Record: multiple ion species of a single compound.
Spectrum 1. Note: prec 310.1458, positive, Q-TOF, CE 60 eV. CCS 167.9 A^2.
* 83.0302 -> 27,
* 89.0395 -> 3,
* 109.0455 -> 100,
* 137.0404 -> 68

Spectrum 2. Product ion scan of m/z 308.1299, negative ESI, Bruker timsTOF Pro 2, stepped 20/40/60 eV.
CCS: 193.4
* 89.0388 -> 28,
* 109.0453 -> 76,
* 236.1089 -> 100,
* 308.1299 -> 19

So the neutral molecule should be 309.1385 from 310.1458 as [M+H]+, 309.1372 from 308.1299 as [M-H]-.
formula: C16H20FNO4
fragments: from the [M-H]- precursor, 236.1089 C13H15FNO2-, 109.0453 C7H6F-, 89.0388 C7H5-
smiles: Cc1ccc(F)c(C(=O)N(CCC(=O)O)CC2CCCO2)c1
